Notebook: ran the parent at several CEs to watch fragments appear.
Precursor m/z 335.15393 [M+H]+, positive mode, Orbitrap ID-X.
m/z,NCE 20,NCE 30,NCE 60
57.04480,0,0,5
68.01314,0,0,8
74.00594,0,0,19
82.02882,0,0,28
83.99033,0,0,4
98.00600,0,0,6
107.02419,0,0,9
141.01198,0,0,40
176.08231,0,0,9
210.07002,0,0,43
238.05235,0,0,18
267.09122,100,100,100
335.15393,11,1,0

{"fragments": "267.09122 C11H15N4O2S+; 238.05235 C9H10N4O2S+", "formula": "C16H22N4O2S", "smiles": "n1c(CCC)nc(SC2CCCC2)c2c(=O)n(C)c(=O)n(C)c12"}
